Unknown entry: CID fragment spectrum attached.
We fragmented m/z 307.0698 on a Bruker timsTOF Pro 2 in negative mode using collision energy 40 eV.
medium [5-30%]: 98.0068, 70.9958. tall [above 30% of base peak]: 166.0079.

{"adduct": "[M-H]-", "neutral_mass": "308.0766", "precursor_ion": "C13H15N4OS2-", "fragments": "166.0079 C6H4N3OS-; 98.0068 C4H4NS-", "formula": "C13H16N4OS2", "groups": "amide, thiazole", "name": "N-[5-(cyclopentylmethyl)-1,3,4-thiadiazol-2-yl]-4-methyl-1,3-thiazole-5-carboxamide", "smiles": "Cc1ncsc1C(=O)Nc1nnc(CC2CCCC2)s1"}
